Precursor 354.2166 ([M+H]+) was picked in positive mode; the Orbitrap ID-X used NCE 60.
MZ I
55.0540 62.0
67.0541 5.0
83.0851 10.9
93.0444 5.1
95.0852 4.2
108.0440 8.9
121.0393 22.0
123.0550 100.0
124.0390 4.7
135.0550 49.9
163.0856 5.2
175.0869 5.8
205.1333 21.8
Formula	C21H27N3O2
Smiles	CCC(CC)(CO)CNc1ncccc1C(=O)N1CCc2ccccc21
